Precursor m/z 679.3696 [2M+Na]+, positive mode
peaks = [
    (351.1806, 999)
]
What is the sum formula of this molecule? C18H24N4O2
Parent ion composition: C36H48N8NaO4+
MS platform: Bruker timsTOF Pro 2
Collision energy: 20/40/60 eV combined
CCS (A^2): 247.2
